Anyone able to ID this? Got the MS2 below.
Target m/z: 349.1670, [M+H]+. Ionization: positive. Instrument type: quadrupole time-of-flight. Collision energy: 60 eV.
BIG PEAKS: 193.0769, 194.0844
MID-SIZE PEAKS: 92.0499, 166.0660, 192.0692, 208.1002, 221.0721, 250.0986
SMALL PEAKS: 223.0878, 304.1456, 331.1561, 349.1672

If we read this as [M+H]+, the neutral should be 349.1670 - 1.0073 = 348.1597 Da.
My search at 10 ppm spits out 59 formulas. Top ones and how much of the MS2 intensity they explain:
C11H22FN8O2P +2.8 ppm, 100%
C20H20N4O2 +3.2 ppm, 100%
C10H18F2N10O2 +4.3 ppm, 95%
C12H24N6O4S +5.0 ppm, 97%
Equal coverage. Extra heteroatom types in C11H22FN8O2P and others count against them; C20H20N4O2 stands (+3.2 ppm, RDBE 13).
Observed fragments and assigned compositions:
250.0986 C15H12N3O+, loss of C5H9NO
221.0721 C14H9N2O+, loss of C6H12N2O
194.0844 C13H10N2+, loss of C7H11N2O2
193.0769 C13H9N2+, loss of C7H12N2O2
192.0692 C13H8N2+, loss of C7H13N2O2
Fragment-to-structure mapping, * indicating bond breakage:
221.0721 *C(=O)c1ccc(-n2cnc3ccccc32)cc1
194.0844 *c1ccc(-n2cnc3ccccc32)cc1
193.0769 *c1ccc(-n2cnc3ccccc32)cc1
192.0692 *c1ccc(-n2cnc3ccccc32)cc1
What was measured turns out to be NC(=O)C1CCN(C(=O)c2ccc(-n3cnc4ccccc43)cc2)CC1, i.e. C20H20N4O2.
